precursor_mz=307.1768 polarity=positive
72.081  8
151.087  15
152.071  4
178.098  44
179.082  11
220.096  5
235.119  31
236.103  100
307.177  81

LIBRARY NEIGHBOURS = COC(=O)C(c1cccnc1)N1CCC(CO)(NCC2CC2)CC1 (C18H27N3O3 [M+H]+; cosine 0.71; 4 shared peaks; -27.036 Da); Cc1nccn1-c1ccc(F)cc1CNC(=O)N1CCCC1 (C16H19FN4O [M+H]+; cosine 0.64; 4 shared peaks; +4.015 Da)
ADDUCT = [M+H]+
FORMULA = C15H22N4O3
FRAGMENTS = 235.119 C11H15N4O2+, 178.098 C9H12N3O+, 72.081 C4H10N+
RDBE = 7
SMILES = CCc1cnc2c(c1NC(CC)CO)c(=O)n(C)c(=O)n2C
INSTRUMENT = Orbitrap ID-X
COLLISION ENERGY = stepped or merged NCE 20/30/60
